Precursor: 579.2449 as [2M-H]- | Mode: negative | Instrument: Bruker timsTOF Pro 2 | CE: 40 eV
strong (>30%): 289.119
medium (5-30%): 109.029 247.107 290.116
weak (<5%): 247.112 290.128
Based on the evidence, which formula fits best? C15H18N2O4. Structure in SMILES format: Cc1noc(C)c1C(C)CNC(=O)c1cc(O)cc(O)c1. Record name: N-[2-(3,5-dimethyl-1,2-oxazol-4-yl)propyl]-3,5-dihydroxybenzamide.
